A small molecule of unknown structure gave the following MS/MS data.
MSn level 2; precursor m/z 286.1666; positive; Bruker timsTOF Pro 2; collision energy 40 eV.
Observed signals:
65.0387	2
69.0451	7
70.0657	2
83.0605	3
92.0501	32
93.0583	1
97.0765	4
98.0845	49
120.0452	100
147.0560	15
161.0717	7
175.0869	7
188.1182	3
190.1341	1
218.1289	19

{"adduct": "[M+H]+", "formula": "C15H19N5O", "smiles": "c1(C)ccc(C(=O)N2CCN(C)C(c3ncc[nH]3)C2)cn1"}
